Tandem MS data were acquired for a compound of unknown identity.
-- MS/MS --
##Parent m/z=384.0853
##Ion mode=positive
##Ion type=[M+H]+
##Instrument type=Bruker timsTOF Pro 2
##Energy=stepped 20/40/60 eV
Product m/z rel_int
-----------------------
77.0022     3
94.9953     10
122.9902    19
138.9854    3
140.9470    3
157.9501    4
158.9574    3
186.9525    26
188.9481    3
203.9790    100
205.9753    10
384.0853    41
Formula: C16H18FN3O3S2
Smiles: Cc1cc(S(N)(=O)=O)sc1C(=O)N1CCN(c2ccccc2F)CC1
